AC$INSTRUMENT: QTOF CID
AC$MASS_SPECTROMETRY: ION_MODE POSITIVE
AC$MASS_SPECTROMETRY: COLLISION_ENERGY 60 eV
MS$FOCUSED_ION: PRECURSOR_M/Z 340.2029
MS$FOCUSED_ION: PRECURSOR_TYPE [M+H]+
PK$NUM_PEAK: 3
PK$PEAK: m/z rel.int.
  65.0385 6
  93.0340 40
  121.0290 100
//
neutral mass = 339.1947
precursor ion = C20H26N3O2+
fragments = 121.0290 C7H5O2+, 93.0340 C6H5O+, 65.0385 C5H5+
formula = C20H25N3O2
rdbe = 10
groups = amide; benzene ring; piperidine; pyrazole
smiles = O=C(c1ccc(OC2CCCC2)cc1)N1CCCC(c2ccn[nH]2)C1
